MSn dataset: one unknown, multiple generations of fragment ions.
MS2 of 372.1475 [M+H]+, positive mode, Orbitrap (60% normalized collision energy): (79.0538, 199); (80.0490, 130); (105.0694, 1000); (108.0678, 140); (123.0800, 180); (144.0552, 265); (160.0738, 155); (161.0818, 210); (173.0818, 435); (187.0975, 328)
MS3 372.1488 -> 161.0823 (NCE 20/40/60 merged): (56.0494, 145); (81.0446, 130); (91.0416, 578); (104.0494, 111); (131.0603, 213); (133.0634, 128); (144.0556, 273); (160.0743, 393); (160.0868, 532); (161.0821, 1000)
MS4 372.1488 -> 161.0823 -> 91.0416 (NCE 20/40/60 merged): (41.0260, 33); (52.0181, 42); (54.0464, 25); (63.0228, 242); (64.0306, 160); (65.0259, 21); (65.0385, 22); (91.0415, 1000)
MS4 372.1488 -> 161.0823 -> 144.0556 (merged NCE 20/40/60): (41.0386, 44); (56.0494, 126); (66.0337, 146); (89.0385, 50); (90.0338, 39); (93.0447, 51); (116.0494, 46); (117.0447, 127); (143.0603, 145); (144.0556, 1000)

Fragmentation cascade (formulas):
C18H22N5O2S+ -(C10H13NO2S)-> C8H9N4+ -(H3N)-> C8H6N3+
Question: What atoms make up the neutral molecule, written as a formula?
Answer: C18H21N5O2S
Question: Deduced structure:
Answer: Cc1ccc(C)c(S(=O)(=O)NCCNc2ccc(-n3cccc3)nn2)c1
Question: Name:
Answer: N-(2-((6-(1H-pyrrol-1-yl)pyridazin-3-yl)amino)ethyl)-2,5-dimethylbenzenesulfonamide
